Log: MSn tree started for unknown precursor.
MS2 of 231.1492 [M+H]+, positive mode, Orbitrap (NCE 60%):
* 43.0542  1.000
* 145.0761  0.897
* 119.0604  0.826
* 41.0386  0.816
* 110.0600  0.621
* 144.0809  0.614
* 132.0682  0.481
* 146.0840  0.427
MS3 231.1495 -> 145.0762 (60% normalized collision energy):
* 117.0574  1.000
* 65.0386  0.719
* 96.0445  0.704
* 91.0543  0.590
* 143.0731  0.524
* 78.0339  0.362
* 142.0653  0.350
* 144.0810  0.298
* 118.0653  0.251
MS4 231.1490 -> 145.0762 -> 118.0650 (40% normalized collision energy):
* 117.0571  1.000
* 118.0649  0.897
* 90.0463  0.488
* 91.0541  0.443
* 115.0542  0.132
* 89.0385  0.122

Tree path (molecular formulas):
C14H19N2O+ -(C5H10O)-> C9H9N2+ -(CHN)-> C8H8N+
Predicted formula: C14H18N2O
Which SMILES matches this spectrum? CC(C)C(=O)c1c(C(C)C)nn2ccccc12
Structure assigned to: ibudilast
